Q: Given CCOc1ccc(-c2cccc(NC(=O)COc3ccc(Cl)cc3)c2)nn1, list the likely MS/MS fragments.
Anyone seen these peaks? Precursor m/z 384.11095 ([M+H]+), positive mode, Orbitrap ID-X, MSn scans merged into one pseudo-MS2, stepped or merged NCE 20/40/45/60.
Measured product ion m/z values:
m/z	Relative intensity
65.03853	5
75.02284	8
95.04904	4
103.05413	4
104.04936	13
130.06504	12
141.01003	6
155.06020	3
160.06301	3
173.07092	4
183.05527	3
186.07870	7
187.07389	16
188.08175	11
200.08173	43
228.07672	100
229.08438	3
256.10793	50
356.07924	7
384.11073	78
